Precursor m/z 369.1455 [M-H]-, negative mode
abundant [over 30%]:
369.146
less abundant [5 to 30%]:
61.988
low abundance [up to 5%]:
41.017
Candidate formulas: C20H22N2O5 (-0.3 ppm), C16H29F2O3PS (-4.1 ppm), C19H25F2O3P (+5.0 ppm); 42 CHNOPSFCl formulas within 5 ppm
Molecular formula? C20H22N2O5
Give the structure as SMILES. COc1cc(OC)cc(C(=O)Nc2ccc(N3CCCC3=O)c(OC)c2)c1
Instrument: Orbitrap ID-X
Collision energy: NCE 20%
